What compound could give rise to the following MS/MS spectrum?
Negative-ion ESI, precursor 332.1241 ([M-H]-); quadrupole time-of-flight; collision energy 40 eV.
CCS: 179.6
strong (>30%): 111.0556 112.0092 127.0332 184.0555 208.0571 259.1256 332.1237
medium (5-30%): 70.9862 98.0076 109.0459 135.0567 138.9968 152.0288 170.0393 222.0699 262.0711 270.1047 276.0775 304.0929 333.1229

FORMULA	C17H20FN3OS
SMILES	CNc1snc(C)c1C(=O)N1CCC(Cc2ccc(F)cc2)C1
